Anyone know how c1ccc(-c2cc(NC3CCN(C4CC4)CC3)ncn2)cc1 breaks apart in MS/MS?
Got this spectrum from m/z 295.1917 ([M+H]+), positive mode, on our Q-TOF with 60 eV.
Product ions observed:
{"mass_to_charge": [70.067, 77.039, 82.066, 84.082, 91.055, 94.066, 95.086, 96.082, 101.040, 109.089, 124.114, 127.054, 128.051, 155.063, 172.086, 184.086, 196.087, 210.103, 224.120],
 "y": [14, 20, 11, 12, 8, 10, 8, 44, 8, 13, 53, 9, 100, 14, 8, 8, 15, 29, 10]}
Ion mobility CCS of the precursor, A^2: 173.4
